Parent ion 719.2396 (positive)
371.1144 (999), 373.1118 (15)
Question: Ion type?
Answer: [2M+Na]+
Question: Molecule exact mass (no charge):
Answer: 348.1241
Question: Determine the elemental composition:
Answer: C18H21ClN2O3
Question: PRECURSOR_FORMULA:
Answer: C36H42Cl2N4NaO6+
Question: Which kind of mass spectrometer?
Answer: Bruker timsTOF Pro 2
Question: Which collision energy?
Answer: stepped 20/40/60 eV
Question: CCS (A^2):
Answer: 270.7
